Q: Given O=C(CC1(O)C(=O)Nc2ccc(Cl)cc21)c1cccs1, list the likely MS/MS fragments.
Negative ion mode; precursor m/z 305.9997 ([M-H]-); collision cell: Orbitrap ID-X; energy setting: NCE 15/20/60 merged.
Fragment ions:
41.998:13 82.996:10 116.014:3 151.990:46 178.006:14 179.985:100 305.999:4
